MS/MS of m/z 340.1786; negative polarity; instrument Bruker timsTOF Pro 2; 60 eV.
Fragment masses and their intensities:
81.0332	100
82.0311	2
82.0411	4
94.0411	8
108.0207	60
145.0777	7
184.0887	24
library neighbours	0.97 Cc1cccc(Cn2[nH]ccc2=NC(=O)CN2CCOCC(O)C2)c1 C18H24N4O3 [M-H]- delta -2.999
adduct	[M-H]-
neutral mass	341.1852
formula	C18H23N5O2
precursor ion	C18H22N5O2-
fragments	184.0887 C11H10N3-, 108.0207 C4H2N3O-, 94.0411 C4H4N3-, 82.0411 C3H4N3-, 81.0332 C5H5O-
rdbe	10
smiles	N1(CC(=O)N=c2cc[nH]n2Cc2cccc(C)c2)CCC(C(N)=O)C1
